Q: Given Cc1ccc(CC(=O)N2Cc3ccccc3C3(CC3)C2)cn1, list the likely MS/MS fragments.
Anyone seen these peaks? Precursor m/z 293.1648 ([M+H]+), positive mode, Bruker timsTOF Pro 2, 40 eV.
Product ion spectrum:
s, over 30%: m/z 107.0733 [C7H9N+], 108.0812 [C7H10N+], 134.0606 [C8H8NO+], 158.0967 [C11H12N+]
m, 5 to 30%: m/z 106.0653 [C7H8N+], 130.0657 [C9H8N+], 143.0733 [C10H9N+], 293.1650 [C19H21N2O+]
w, up to 5%: m/z 77.0391 [C6H5+], 79.0545 [C6H7+], 92.0496 [C6H6N+], 93.0576 [C6H7N+], 128.0621 [C10H8+], 129.0697 [C10H9+], 131.0859 [C10H11+], 143.0859 [C11H11+], 160.1117 [C11H14N+], 163.0870 [C9H11N2O+]
